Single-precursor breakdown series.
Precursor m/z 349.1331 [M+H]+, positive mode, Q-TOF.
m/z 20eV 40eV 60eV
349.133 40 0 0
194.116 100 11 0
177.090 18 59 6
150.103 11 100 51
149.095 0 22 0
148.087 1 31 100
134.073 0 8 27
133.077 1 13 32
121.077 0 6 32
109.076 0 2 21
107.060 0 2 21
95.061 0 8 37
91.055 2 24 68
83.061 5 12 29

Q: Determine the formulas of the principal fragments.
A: 150.103 C8H12N3+; 148.087 C8H10N3+; 133.077 C8H9N2+; 121.077 C7H9N2+; 109.076 C6H9N2+; 107.060 C6H7N2+; 95.061 C5H7N2+; 91.055 C7H7+
Q: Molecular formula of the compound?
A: C16H20N4O3S
Q: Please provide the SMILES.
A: Cc1cccc(S(=O)(=O)NC2CCC(=O)NC2c2ccnn2C)c1
